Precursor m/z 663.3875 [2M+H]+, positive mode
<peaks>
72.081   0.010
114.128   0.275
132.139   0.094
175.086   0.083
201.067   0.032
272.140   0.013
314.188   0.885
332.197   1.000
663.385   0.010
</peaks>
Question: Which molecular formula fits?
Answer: C18H25N3O3
Question: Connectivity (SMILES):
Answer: CC(C)N(CC(C)(C)O)C(=O)NCc1cc(=O)[nH]c2ccccc12
Question: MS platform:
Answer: Bruker timsTOF Pro 2
Question: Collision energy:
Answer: stepped 20/40/60 eV
Question: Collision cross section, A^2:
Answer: 252.8
